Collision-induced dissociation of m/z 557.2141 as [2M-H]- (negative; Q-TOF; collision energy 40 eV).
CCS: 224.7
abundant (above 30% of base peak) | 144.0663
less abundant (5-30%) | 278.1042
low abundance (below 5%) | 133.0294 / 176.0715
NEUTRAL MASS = 279.1107
FORMULA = C14H17NO5
FRAGMENTS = 278.1042 C14H16NO5-, 144.0663 C6H10NO3-
RDBE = 7
SMILES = O=C(O)CC1COCCN1C(=O)Cc1ccc(O)cc1
